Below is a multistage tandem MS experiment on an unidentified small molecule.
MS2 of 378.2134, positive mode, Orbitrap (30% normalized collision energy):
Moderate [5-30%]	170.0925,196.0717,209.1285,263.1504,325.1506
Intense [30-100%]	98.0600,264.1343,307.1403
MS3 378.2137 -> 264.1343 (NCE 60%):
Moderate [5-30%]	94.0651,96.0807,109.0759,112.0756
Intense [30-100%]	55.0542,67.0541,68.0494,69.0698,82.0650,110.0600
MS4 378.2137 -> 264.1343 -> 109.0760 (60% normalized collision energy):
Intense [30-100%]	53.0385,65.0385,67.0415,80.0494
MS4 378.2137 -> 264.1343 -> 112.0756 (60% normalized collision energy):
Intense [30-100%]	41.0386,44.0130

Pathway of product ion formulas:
C18H28N5O4+ -(C5H10N2O)-> C13H18N3O3+ -(C7H9NO3)-> C6H9N2+
C18H28N5O4+ -(C5H10N2O)-> C13H18N3O3+ -(C7H8N2O2)-> C6H10NO+
1. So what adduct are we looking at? [M+H]+
2. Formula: C18H27N5O4
3. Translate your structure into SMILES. O=C(C1CCN(C(=O)N2CCCC2)CC1)N1CCC(c2n[nH]c(=O)o2)CC1
